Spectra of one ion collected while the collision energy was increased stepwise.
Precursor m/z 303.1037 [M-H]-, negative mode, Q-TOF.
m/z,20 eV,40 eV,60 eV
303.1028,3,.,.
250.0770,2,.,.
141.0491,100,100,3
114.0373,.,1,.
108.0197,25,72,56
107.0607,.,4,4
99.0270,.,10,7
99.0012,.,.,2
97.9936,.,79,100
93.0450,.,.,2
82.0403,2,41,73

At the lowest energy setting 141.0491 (C6H9N2S-) is the base peak; at the highest, 97.9936 (C3H2N2S-) is.
1. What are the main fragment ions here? 141.0491 C6H9N2S-, 108.0197 C4H2N3O-, 97.9936 C3H2N2S-, 82.0403 C3H4N3-
2. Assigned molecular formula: C13H16N6OS
3. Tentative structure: CCCc1csc(NC(=O)Nc2ccn(CCC#N)n2)n1
